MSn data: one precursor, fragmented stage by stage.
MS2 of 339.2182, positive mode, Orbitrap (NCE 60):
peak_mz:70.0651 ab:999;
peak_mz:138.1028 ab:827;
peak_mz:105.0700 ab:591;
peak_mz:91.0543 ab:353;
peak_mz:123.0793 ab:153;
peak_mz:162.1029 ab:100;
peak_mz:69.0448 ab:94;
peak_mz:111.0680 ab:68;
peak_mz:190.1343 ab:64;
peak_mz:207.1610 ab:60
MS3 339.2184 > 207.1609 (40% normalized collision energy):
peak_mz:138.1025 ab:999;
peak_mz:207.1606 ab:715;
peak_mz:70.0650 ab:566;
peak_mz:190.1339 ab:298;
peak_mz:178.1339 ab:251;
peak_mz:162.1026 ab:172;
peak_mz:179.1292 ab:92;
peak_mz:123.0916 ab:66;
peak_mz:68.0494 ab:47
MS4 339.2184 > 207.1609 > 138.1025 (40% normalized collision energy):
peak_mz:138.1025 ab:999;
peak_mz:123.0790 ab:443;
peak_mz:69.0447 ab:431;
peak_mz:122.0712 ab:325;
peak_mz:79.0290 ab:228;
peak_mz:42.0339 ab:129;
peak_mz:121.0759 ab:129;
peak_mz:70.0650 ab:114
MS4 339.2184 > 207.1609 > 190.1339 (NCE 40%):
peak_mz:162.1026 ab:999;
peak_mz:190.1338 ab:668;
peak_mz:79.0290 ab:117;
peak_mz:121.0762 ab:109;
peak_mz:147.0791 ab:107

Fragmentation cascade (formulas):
C20H27N4O+ -(C9H8O)-> C11H19N4+ -(C4H7N)-> C7H12N3+
C20H27N4O+ -(C9H8O)-> C11H19N4+ -(H3N)-> C11H16N3+
Question: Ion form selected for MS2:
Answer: [M+H]+
Question: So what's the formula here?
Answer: C20H26N4O
Question: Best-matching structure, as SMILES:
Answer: c1cc(NC2CCN(C(=O)CCc3ccccc3)C2)nc(C(C)C)n1
